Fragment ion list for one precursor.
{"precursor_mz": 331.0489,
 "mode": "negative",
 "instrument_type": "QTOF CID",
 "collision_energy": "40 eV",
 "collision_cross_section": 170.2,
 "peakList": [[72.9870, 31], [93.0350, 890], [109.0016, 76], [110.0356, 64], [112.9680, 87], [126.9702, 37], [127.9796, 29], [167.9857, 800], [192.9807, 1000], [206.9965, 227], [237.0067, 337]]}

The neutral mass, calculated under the [M-H]- assumption, is 331.0489 + 1.0073 = 332.0562 Da.
98 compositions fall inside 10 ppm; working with C12H11F3N4O2S (+2.1 ppm; RDBE 8).
Given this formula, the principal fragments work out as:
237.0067 C6H4F3N4OS-, loss of C6H6O
206.9965 C5H2F3N4S-, loss of C7H8O2
192.9807 C4F3N4S-, loss of C8H10O2
167.9857 C3HF3N3S-, loss of C9H9NO2
93.0350 C6H5O-, loss of C6H5F3N4OS
This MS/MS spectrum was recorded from O(CCNC(=O)Nc1nnc(C(F)(F)F)s1)c1ccccc1, which has the formula C12H11F3N4O2S.
